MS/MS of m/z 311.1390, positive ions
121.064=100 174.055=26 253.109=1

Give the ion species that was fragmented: [M+H]+
Possible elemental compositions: C18H18N2O3 (-0.1 ppm), C6H18F4N8S (+1.9 ppm), C11H24ClN4O2P (-2.6 ppm), C13H21F3N2OS (-3.0 ppm); 20 CHNOPSFCl formulas within 5 ppm
Predicted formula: C18H18N2O3
What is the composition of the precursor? C18H19N2O3+
Major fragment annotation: 174.055 C10H8NO2+, 121.064 C8H9O+
What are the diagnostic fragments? 121.064 = methoxybenzyl
How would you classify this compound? Organoheterocyclic compounds / Indoles and derivatives
Which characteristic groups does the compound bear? amide, lactam, methoxy, benzene ring
Annotation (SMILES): COc1ccc(CNC(=O)c2ccc3c(c2)CC(=O)N3C)cc1
Identify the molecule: N-[(4-METHOXYPHENYL)METHYL]-1-METHYL-2-OXO-2,3-DIHYDRO-1H-INDOLE-5-CARBOXAMIDE
Instrument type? Orbitrap ID-X
Which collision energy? NCE 30
